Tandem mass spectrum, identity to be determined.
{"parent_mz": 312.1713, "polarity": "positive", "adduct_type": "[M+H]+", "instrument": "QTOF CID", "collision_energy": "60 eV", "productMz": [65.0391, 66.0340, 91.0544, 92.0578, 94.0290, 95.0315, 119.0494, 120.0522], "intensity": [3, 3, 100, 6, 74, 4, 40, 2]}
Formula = C18H21N3O2
Smiles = c1(C)ccc(C(=O)N2CCC(NC(=O)c3cc[nH]c3)CC2)cc1
